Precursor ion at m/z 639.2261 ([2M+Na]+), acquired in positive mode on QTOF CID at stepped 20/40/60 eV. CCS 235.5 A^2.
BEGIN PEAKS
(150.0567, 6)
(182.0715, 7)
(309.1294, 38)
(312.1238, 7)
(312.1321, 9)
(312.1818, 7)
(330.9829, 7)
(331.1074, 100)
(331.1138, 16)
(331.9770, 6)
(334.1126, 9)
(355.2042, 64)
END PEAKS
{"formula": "C15H20N2O3S", "precursor_ion": "C30H40N4NaO6S2+", "rdbe": "7", "smiles": "CS(=O)(=O)C1CCN(C(=O)NCC2Cc3ccccc32)C1", "name": "N-({bicyclo[4.2.0]octa-1,3,5-trien-7-yl}methyl)-3-methanesulfonylpyrrolidine-1-carboxamide"}
